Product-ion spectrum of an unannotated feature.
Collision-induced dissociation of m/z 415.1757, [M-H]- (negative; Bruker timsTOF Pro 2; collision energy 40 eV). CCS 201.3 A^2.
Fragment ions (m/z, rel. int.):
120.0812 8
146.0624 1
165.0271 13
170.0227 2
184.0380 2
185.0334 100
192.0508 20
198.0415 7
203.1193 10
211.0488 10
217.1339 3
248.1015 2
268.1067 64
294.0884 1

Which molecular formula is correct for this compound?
C22H23F3N4O
Tentative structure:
c1cc(N2CCN(CC(=O)Nc3c(C)cccc3C)CC2)c(C#N)cc1C(F)(F)F
